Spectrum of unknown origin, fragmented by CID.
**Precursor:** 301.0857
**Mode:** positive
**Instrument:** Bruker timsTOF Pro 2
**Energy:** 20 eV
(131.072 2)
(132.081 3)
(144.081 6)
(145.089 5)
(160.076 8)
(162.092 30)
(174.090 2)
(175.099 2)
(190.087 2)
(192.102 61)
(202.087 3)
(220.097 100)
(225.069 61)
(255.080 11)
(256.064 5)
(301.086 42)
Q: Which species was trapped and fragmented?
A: [M+H]+
Q: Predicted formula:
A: C12H16N2O5S
Q: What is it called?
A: 2-[2-(6-sulfamoyl-2,3-dihydro-1H-indol-1-yl)ethoxy]acetic acid
Q: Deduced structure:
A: NS(=O)(=O)c1ccc2c(c1)N(CCOCC(=O)O)CC2
